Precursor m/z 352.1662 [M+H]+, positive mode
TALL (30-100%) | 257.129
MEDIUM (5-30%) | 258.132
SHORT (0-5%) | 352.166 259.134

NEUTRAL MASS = 351.1583
FORMULA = C20H21N3O3
SMILES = COC1CC(COc2cccnc2)N(C(=O)c2cccc(CC#N)c2)C1
NAME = 2-{3-[(2S,4R)-4-methoxy-2-[(pyridin-3-yloxy)methyl]pyrrolidine-1-carbonyl]phenyl}acetonitrile
INSTRUMENT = Bruker timsTOF Pro 2
COLLISION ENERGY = 20 eV
CCS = 177.3
